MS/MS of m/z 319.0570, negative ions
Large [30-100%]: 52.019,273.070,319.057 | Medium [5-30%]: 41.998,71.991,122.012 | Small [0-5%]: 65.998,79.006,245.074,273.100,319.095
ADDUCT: [M-H]-
CANDIDATE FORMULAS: C10H16F3O6P (+1.9 ppm), C12H12ClF3N4O (-2.8 ppm), C15H16N2O2S2 (-3.3 ppm), C14H15ClF2O4 (+4.9 ppm); 42 CHNOPSFCl formulas within 5 ppm
FORMULA: C15H16N2O2S2
FRAGMENTS: 273.070 C14H13N2O2S-, 52.019 C3H2N-, 41.998 CNO-
DIAGNOSTIC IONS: 41.998 = cyanate
RDBE: 9
SMILES: O=C(Nc1onc2c1CSC2)C1(c2cccs2)CCCC1
INSTRUMENT: Orbitrap ID-X
COLLISION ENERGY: NCE 20/30/60 merged
